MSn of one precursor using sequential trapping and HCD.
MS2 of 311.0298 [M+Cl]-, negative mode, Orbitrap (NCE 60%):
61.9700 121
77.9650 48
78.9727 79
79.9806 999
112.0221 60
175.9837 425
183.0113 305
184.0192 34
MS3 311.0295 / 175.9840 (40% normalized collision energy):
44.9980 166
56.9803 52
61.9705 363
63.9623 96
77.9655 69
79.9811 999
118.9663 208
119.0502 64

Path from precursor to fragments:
C10H16ClN2O3S2-, minus C5H10ClNO gives C5H6NO2S2-
Formula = C10H16N2O3S2
Smiles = CCC(C)NC(=O)c1cc(S(N)(=O)=O)c(C)s1
